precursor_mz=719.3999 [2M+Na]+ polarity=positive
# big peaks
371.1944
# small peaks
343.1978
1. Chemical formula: C19H28N2O4
2. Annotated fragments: 371.1944 C19H28N2NaO4+
3. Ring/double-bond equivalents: 7
4. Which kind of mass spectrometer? Bruker timsTOF Pro 2
5. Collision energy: 20/40/60 eV combined
6. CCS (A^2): 257.3
